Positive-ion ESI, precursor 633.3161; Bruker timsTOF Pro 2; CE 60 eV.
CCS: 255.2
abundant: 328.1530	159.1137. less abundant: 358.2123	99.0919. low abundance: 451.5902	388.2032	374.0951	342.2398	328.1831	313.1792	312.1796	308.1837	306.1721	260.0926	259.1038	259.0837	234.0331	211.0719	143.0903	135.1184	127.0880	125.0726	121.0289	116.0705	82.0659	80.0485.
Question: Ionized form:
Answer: [2M+Na]+
Question: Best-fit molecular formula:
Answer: C17H23NO4
Question: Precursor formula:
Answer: C34H46N2NaO8+
Question: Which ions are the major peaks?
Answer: 328.1530 C17H23NNaO4+, 121.0289 C7H5O2+, 116.0705 C5H10NO2+
Question: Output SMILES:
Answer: CC(C)=CCOc1cccc(C(=O)NCC2(O)CCOC2)c1
